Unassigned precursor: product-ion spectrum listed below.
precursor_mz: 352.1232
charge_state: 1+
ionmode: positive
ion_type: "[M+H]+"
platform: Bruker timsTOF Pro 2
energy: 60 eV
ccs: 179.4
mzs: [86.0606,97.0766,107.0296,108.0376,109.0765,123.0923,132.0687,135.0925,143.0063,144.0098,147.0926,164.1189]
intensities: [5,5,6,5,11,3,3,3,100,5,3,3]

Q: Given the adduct [M+H]+, what is the neutral mass? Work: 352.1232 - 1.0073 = 351.1159 Da.
78 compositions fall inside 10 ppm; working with C17H19ClFN3O2 (+2.7 ppm; RDBE 9).
MS2 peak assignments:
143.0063 C7H5ClF+, loss of C10H15N3O2
109.0765 C6H9N2+, loss of C11H11ClFNO2
107.0296 C7H4F+, loss of C10H16ClN3O2
97.0766 C5H9N2+, loss of C12H11ClFNO2
86.0606 C4H8NO+, loss of C13H12ClFN2O
Conclusion: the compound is Cc1nn(C)cc1C1OCCC1NC(=O)Cc1c(F)cccc1Cl, formula C17H19ClFN3O2.
